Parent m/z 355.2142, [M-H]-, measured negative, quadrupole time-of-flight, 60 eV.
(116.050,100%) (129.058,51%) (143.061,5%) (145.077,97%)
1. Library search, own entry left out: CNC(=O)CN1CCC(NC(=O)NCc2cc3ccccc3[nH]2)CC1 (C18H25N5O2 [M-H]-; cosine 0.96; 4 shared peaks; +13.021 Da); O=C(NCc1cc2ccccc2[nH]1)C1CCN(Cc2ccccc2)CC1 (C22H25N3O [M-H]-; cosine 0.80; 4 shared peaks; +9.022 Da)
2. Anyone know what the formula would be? C20H28N4O2
3. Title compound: 1-[1-(2-hydroxycyclopentyl)piperidin-4-yl]-3-[(1H-indol-2-yl)methyl]urea
4. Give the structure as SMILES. O=C(NCc1cc2ccccc2[nH]1)NC1CCN(C2CCCC2O)CC1
